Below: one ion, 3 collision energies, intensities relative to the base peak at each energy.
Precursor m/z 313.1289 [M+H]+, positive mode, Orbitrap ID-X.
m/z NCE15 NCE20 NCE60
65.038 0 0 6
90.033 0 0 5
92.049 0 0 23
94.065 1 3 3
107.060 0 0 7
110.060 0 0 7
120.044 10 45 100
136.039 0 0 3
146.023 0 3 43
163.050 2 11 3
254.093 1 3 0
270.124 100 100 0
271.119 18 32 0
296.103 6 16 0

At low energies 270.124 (C15H16N3O2+) dominates the spectrum; 120.044 (C7H6NO+) does so at high energies.
Fragments: 296.103 C16H14N3O3+; 271.119 C14H15N4O2+; 270.124 C15H16N3O2+; 163.050 C8H7N2O2+; 146.023 C8H4NO2+; 120.044 C7H6NO+; 92.049 C6H6N+
Formula: C16H16N4O3
Smiles: CC(=O)Nc1ccc(NC(=O)c2ccc(NC(N)=O)cc2)cc1
